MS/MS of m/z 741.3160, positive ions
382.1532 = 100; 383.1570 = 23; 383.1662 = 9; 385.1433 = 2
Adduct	[2M+Na]+
Neutral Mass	359.1645
Formula	C19H22FN3O3
Instrument	Bruker timsTOF Pro 2
Collision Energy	40 eV
Ccs	254.1
